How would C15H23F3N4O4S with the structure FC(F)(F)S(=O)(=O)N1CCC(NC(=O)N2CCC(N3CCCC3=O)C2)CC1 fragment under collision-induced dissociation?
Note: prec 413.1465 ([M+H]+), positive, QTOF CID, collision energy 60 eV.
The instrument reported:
s (over 30%): 138.0914 125.0712 110.0966 181.0972 155.1181 126.0918 86.0604 153.0661 70.0658 95.0855 97.0401
m (5 to 30%): 96.0442 120.0806 127.0869 98.0603 69.0333 93.0697 164.0723 67.0550 124.0764
Ion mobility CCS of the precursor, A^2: 271.2
